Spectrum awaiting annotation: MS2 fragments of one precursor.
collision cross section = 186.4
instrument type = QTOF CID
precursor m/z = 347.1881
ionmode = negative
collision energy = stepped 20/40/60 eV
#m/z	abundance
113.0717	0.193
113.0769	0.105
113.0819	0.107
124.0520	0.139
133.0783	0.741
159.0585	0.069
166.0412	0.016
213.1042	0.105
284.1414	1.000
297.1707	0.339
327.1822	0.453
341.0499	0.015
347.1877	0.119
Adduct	[M-H]-
Formula	C18H25FN4O2
Smiles	C(Cc1cn(C)c2cc(C)ccc12)NC(=O)NC(C)C(=O)NCCF
